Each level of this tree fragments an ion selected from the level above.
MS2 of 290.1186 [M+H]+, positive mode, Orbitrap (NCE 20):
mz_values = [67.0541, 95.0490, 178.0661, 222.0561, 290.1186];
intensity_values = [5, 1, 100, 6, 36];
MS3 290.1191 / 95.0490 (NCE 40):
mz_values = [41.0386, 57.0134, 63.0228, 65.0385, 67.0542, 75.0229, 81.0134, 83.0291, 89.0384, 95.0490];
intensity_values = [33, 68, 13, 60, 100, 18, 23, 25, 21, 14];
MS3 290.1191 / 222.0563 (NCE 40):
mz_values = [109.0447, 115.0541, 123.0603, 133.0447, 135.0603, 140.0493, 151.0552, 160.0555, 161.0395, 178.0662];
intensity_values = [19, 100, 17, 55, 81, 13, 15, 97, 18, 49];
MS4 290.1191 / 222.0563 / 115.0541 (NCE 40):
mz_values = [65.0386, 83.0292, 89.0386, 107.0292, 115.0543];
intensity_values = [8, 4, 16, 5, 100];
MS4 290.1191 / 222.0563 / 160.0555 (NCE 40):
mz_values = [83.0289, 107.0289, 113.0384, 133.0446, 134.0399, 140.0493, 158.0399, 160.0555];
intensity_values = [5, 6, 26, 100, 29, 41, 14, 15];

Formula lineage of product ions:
C16H17FNO3+, minus C10H10FNO2 gives C6H7O+
C16H17FNO3+, minus C5H8 gives C11H9FNO3+, minus C2H2FNO3 gives C9H7+
C16H17FNO3+, minus C5H8 gives C11H9FNO3+, minus CH2O3 gives C10H7FN+
Question: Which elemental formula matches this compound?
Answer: C16H16FNO3
Question: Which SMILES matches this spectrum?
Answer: O=C(O)c1ccc(F)c2c1CN(C(=O)C1CC=CC1)CC2
